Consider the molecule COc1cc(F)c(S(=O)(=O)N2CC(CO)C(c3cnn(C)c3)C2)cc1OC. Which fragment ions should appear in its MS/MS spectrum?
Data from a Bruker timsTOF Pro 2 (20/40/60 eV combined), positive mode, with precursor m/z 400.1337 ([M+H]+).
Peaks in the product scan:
Major (> 30 %) at m/z 155.051 [C8H8FO2+], 171.046, 400.134 [C17H23FN3O5S+].
Moderate (5–30 %) at m/z 77.039 [C6H5+], 95.061 [C5H7N2+], 112.032, 121.076 [C7H9N2+], 135.092 [C8H11N2+], 139.087 [C7H11N2O+], 143.051 [C7H8FO2+], 147.092, 153.103, 162.103 [C9H12N3+], 165.103 [C9H13N2O+], 219.013 [C8H8FO4S+], 382.123 [C17H21FN3O4S+].
